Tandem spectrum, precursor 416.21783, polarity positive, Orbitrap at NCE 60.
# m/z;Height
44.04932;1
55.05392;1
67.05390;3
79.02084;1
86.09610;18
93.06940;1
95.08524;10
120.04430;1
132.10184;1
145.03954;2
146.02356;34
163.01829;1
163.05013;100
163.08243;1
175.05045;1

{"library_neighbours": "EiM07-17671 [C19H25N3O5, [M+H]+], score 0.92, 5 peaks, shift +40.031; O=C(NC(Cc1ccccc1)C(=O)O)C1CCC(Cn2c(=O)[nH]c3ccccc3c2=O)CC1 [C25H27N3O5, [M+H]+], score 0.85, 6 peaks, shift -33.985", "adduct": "[M+H]+", "neutral_mass": "415.2107", "candidate_formulas": "C22H29N3O5 (-0.4 ppm), C17H38ClN3O2S2 (+2.8 ppm), C15H26F5N7O (-3.2 ppm); 42 CHNOPSFCl formulas within 5 ppm", "formula": "C22H29N3O5", "precursor_ion": "C22H30N3O5+", "fragments": "163.05013 C8H7N2O2+, 146.02356 C8H4NO2+, 86.09610 C5H12N+", "smiles": "CC(C)CC(NC(=O)C1CCC(Cn2c(=O)[nH]c3ccccc3c2=O)CC1)C(=O)O"}
